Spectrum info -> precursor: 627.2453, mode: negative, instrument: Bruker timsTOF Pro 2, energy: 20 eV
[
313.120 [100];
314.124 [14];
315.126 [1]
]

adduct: [2M-H]-
formula: C17H18N2O4
fragments: 313.120 C17H17N2O4-
